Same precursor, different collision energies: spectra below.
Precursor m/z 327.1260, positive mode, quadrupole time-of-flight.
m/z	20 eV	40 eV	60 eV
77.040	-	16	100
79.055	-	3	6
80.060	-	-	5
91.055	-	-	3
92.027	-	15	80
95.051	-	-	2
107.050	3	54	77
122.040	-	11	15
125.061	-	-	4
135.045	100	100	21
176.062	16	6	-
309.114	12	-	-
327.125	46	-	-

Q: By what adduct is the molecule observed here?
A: [M+H]+
Q: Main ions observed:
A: 309.114 C17H14FN4O+; 176.062 C9H7FN3+; 135.045 C8H7O2+; 107.050 C7H7O+
Q: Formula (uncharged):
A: C17H15FN4O2
Q: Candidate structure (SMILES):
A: COc1cccc(C(=O)NCc2nc(-c3ccc(F)cc3)n[nH]2)c1
